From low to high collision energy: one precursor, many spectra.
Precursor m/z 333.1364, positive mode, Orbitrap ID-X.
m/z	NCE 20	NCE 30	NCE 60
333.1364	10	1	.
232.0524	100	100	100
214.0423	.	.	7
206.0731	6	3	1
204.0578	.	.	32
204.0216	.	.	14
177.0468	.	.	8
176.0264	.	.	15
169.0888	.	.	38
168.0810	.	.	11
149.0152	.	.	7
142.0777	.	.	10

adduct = [M+H]+
formula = C18H21ClN2O2
smiles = CCn1cc(-c2ccc(Cl)cc2)cc1C(=O)NCC1CCCO1
name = 4-(4-CHLOROPHENYL)-1-ETHYL-N-[(OXOLAN-2-YL)METHYL]-1H-PYRROLE-2-CARBOXAMIDE
